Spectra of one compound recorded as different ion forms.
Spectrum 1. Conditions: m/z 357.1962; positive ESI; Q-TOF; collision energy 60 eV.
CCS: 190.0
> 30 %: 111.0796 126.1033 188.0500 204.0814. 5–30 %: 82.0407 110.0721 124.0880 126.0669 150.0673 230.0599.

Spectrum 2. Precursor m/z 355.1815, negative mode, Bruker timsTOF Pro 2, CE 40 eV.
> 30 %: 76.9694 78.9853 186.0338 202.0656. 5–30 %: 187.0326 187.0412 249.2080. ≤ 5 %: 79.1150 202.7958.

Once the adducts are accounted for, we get 356.1889 from 357.1962 as [M+H]+, 356.1888 from 355.1815 as [M-H]-.
FORMULA	C16H28N4O3S
FRAGMENTS	from the [M+H]+ precursor, 126.1033 C6H12N3+, 124.0880 C6H10N3+, 111.0796 C7H11O+, 110.0721 C5H8N3+, 82.0407 C3H4N3+
SMILES	CC(C)c1nnc(S(=O)(=O)CC(=O)NC2CCCCCCC2)n1C
